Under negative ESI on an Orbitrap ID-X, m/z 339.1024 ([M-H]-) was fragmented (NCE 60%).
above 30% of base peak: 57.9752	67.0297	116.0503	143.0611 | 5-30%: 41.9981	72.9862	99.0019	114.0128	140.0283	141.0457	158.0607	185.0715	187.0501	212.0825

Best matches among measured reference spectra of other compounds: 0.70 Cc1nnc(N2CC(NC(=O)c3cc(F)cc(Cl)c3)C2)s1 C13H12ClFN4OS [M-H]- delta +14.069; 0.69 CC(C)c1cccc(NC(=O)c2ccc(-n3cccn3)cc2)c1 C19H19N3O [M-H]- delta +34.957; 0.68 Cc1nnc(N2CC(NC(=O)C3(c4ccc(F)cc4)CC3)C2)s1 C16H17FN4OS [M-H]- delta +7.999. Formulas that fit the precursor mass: C17H17N4O2P (+2.2 ppm), C16H16N6OS (-2.8 ppm), C13H22FO7P (+2.8 ppm), C10H20F4N2O4S (+5.0 ppm); 44 CHNOPSFCl formulas within 5 ppm. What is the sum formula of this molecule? C16H16N6OS. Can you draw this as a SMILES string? c1(C)nnc(N2CC(NC(=O)c3cccc(-n4cccn4)c3)C2)s1.
